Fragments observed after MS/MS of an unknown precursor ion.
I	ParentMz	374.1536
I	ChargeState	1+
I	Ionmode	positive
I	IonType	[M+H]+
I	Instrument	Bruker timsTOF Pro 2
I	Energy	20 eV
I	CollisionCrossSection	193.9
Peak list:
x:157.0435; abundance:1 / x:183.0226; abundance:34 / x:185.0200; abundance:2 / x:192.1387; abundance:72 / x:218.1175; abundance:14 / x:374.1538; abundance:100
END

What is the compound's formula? C19H23N3O3S
Inferred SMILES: CCc1ccc(C2CN(C(=O)Nc3nc4c(s3)COCC4)CCO2)cc1
